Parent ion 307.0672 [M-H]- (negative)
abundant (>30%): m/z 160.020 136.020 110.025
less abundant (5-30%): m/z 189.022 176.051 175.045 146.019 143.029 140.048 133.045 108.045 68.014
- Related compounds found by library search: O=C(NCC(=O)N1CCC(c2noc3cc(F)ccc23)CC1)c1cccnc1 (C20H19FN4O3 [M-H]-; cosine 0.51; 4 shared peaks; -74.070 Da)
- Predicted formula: C15H14ClFN2O2
- Main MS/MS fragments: 68.014 C3H2NO-
- Chemical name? N-[(1S)-1-(2-chloro-4-fluorophenyl)ethyl]-3-cyclopropyl-1,2-oxazole-4-carboxamide
- What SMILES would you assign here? CC(NC(=O)c1conc1C1CC1)c1ccc(F)cc1Cl
- Instrument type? Bruker timsTOF Pro 2
- CE: 60 eV
- Collision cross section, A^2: 170.0
